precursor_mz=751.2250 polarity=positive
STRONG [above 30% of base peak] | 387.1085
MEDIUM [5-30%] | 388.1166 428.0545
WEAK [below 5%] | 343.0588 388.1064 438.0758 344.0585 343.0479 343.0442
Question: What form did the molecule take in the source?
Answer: [2M+Na]+
Question: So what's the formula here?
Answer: C19H16N4O4
Question: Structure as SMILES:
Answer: Cc1cc(=O)[nH]c(-c2cccc(NC(=O)c3cccc(C)c3[N+](=O)[O-])c2)n1
Question: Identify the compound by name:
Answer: 3-methyl-N-[3-(4-methyl-6-oxo-1,6-dihydropyrimidin-2-yl)phenyl]-2-nitrobenzamide
Question: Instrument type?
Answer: Bruker timsTOF Pro 2
Question: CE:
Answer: 40 eV
